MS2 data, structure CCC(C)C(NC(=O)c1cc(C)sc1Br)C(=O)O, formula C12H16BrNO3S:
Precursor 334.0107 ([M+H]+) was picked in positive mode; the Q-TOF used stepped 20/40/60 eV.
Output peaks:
Dominant, above 30% of base peak: 202.917 [C6H4BrOS+]
Intermediate, 5-30%: 96.003 [C5H4S+], 174.922 [C5H4BrS+], 288.006 [C11H15BrNOS+]
Minor, below 5%: 130.950
Ion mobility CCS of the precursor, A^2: 234.9
